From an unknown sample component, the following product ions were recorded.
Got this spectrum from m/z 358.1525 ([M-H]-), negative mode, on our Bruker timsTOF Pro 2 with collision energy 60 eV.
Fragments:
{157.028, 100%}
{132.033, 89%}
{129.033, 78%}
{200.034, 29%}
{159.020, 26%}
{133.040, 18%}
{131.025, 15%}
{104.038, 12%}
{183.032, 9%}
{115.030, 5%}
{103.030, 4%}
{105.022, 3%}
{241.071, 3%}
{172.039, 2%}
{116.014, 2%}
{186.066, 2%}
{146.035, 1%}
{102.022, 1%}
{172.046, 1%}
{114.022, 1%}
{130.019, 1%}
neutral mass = 359.1594
precursor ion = C17H20N5O4-
formula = C17H21N5O4
groups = carbamate; benzene ring; imidazole
smiles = CC(C)(C)OC(=O)NC(C)(C)c1noc(-c2cccc3[nH]c(=O)[nH]c23)n1
